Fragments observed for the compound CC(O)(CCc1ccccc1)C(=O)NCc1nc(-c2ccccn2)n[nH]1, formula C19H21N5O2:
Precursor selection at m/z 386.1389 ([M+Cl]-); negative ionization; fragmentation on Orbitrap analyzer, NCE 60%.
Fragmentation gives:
{41.0140, 8},{41.9981, 4} CNO-,{131.0496, 5} C9H7O-,{145.0511, 9} C7H5N4-,{147.0809, 24} C10H11O-,{158.0591, 15} C8H6N4-,{174.0778, 100} C8H8N5-,{190.0490, 3},{192.1020, 3}
